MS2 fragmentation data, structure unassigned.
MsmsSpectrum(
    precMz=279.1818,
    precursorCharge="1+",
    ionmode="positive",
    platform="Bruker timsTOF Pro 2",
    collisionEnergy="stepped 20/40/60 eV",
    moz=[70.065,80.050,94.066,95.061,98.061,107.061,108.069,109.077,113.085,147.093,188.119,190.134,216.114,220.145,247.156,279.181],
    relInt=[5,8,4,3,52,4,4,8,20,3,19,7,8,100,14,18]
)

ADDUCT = [M+H]+
FORMULA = C14H22N4O2
SMILES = CNC(=O)C1(COC)CCCN1Cc1ncc(C)cn1
